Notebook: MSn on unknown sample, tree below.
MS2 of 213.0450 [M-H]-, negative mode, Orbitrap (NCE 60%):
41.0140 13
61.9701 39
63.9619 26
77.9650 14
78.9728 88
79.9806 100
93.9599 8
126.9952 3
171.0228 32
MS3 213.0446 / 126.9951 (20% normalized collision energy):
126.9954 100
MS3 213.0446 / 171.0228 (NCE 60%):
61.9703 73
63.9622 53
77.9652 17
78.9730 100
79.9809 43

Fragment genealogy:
C7H9N4O2S-, minus CH2N2 gives C6H7N2O2S-
- Neutral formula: C7H10N4O2S
- SMILES: NC(N)=NS(=O)(=O)c1ccc(N)cc1
- Identified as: sulfaguanidine
